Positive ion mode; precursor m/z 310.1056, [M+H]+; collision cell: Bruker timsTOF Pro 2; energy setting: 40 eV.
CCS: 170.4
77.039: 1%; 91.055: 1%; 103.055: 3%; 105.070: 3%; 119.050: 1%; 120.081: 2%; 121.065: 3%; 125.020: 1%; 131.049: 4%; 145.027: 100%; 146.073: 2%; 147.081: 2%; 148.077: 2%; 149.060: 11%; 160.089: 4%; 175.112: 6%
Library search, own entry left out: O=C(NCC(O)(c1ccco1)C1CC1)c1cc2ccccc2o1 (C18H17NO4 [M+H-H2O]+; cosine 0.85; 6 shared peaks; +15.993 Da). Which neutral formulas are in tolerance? C7H16F4N5O2P (+1.8 ppm), C16H14F3NO2 (+2.1 ppm), C10H16F5NO4 (-5.3 ppm), C10H17ClFN5O3 (-6.7 ppm); 49 CHNOPSFCl formulas within 10 ppm. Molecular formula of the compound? C16H14F3NO2. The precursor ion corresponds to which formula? C16H15F3NO2+. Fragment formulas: 149.060 C9H9O2+, 145.027 C7H4F3+, 131.049 C9H7O+. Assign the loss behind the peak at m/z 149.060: C7H6F3N. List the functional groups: amide; alcohol; benzene ring; aryl fluoride. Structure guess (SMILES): Cc1ccc(C(=O)NCc2c(F)cc(F)cc2F)cc1CO.
